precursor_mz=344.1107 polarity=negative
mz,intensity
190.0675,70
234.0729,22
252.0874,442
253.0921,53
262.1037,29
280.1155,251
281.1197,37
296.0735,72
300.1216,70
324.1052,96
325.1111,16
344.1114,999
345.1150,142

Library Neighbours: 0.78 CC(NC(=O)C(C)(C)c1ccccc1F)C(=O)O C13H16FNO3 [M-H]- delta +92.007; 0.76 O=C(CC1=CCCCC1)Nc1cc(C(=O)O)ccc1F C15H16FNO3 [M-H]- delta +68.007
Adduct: [M-H]-
Neutral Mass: 345.1176
Candidate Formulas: C11H19ClF3N5O2 (+0.1 ppm), C19H17F2NO3 (+0.9 ppm), C17H19F4NS (+1.6 ppm), C13H18F2N5O2P (+3.9 ppm); 67 CHNOPSFCl formulas within 10 ppm
Formula: C19H17F2NO3
Fragments: 324.1052 C19H15FNO3-; 300.1216 C18H16F2NO-; 296.0735 C17H11FNO3-; 190.0675 C11H9FNO-
Smiles: Cc1ccc(C(=O)O)cc1NC(=O)C1(c2ccc(F)cc2F)CCC1
Instrument: Bruker timsTOF Pro 2
Collision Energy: 20 eV
Ccs: 175.2
